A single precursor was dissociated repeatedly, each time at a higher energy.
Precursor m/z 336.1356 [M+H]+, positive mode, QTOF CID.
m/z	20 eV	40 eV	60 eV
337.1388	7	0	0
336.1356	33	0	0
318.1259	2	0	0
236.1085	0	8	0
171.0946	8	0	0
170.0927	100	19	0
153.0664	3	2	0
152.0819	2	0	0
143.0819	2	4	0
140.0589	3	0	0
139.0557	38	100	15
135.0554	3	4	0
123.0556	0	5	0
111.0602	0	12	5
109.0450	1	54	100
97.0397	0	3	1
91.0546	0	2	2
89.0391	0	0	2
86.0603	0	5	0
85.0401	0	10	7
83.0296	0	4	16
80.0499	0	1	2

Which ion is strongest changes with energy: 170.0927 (C7H12N3O2+) at the low end, 109.0450 (C7H6F+) at the high end.
{"fragments": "170.0927 C7H12N3O2+; 139.0557 C8H8FO+; 111.0602 C7H8F+; 109.0450 C7H6F+; 83.0296 C5H4F+", "formula": "C16H18FN3O4", "smiles": "COc1ccc(F)cc1CC(=O)NC1COCC1Oc1cn[nH]c1"}
